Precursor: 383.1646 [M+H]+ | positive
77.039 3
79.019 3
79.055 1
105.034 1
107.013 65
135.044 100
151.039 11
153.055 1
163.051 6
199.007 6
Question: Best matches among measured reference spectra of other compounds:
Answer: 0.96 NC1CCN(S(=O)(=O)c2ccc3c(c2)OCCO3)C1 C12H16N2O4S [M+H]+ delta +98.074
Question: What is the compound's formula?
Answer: C18H26N2O5S
Question: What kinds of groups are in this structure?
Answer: amide, sulfonamide, benzene ring, piperidine
Question: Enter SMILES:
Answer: CCC1CCCCN1C(=O)CN(C)S(=O)(=O)c1ccc2c(c1)OCCO2
Question: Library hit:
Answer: N-[2-(2-ethylpiperidin-1-yl)-2-oxoethyl]-N-methyl-2,3-dihydro-1,4-benzodioxine-6-sulfonamide
Question: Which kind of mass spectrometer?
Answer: Bruker timsTOF Pro 2
Question: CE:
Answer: 60 eV
Question: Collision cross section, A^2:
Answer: 189.5
